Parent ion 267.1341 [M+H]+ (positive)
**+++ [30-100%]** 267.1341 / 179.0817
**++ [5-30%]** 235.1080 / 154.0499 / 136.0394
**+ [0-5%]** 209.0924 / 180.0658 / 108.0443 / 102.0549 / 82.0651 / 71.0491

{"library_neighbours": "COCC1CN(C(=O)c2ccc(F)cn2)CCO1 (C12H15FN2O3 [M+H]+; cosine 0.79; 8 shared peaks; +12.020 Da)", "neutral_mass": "266.1267", "candidate_formulas": "C13H18N2O4 (+0.6 ppm), C13H24ClFS (-1.1 ppm), C11H20F2N2OS (+1.4 ppm), C14H14N6 (-4.4 ppm), C7H19N6O3P (+4.5 ppm); 7 CHNOPSFCl formulas within 5 ppm", "formula": "C13H18N2O4", "fragments": "235.1080 C12H15N2O3+; 180.0658 C9H10NO3+; 179.0817 C9H11N2O2+; 136.0394 C7H6NO2+; 71.0491 C4H7O+", "smiles": "c1nc(C(=O)N2CCOC(COC)C2)c(C2CC2)o1", "instrument": "Orbitrap ID-X", "collision_energy": "15% (normalized)"}
